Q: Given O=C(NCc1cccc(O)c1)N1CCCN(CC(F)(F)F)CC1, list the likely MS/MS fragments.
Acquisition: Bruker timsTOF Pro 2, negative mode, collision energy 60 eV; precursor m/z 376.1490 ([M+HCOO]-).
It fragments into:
68.9954 7 CF3-
85.0398 3 C3H5N2O-
86.0412 2 C4H5FN-
93.0344 28 C6H5O-
106.0416 7
118.0294 4
120.0461 58
122.0608 8 C7H8NO-
144.0490 2
148.0405 100 C8H6NO2-
187.0542 5
191.0831 10 C10H11N2O2-
204.0945 4
CCS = 178.6
